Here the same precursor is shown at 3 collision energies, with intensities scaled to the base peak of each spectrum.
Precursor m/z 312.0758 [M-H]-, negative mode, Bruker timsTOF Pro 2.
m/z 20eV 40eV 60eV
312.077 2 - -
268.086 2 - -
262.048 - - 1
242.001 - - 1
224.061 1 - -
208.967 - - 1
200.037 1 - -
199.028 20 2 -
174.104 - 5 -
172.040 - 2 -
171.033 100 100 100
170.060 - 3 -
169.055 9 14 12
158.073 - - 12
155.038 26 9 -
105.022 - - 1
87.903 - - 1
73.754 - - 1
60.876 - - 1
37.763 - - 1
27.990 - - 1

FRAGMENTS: 171.033 C7H8ClN2O-; 158.073 C9H8N3-; 155.038 C7H8ClN2-
FORMULA: C13H16ClN3O4
SMILES: CC(C)c1ncc(Cl)c(C(=O)N2CCOCC2C(=O)O)n1
